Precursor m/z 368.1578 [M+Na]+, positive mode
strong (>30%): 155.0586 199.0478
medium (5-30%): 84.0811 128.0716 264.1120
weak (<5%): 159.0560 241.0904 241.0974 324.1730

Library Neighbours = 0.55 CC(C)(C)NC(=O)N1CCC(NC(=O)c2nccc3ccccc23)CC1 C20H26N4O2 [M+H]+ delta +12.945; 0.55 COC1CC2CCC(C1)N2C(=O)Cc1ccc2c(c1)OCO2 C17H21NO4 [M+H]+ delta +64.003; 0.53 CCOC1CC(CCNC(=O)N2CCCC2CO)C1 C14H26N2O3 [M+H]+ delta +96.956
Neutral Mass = 345.1689
Formula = C18H23N3O4
Fragments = 241.0974 C14H13N2O2+, 199.0478 C9H8N2NaO2+, 155.0586 C8H8N2Na+, 128.0716 C6H10NO2+, 84.0811 C5H10N+
Smiles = Cc1cccc2nc(C(=O)OC3CCN(C(=O)OC(C)C)CC3)cn12
Instrument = Bruker timsTOF Pro 2
Collision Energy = 40 eV
Ccs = 184.2
